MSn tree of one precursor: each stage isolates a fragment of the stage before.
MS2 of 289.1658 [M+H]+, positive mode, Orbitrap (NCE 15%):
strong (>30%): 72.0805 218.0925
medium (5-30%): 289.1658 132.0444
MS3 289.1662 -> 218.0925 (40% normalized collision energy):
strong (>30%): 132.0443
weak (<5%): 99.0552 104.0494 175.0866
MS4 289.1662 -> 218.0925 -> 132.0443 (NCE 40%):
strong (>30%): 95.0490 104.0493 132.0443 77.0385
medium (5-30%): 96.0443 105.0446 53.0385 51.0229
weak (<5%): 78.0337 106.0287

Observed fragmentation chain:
C15H21N4O2+ -(C4H9N)-> C11H12N3O2+ -(C3H6N2O)-> C8H6NO+
FORMULA	C15H20N4O2
SMILES	O=C1NCCN1Cc1ccccc1NC(=O)N1CCCC1
